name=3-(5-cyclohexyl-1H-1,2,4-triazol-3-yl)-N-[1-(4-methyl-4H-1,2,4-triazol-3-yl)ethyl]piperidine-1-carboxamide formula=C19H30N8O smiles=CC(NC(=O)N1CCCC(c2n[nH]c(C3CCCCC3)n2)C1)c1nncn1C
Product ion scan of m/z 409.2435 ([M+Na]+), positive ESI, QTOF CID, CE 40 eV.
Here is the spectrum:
Peak | Peak m/z | rel. int. (%) | Ion
:-: | :-: | :-: | :-:
1 | 175.060 | 100 | C6H8N4NaO+
2 | 257.171 | 14 | 
3 | 97.078 | 7 | 
4 | 327.201 | 5 | C14H24N8Na+
5 | 257.178 | 5 | 
6 | 165.019 | 5 | 
7 | 149.059 | 3 | 
8 | 258.169 | 3 | C12H21N5Na+
9 | 409.249 | 3 | 
Collision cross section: 200.5
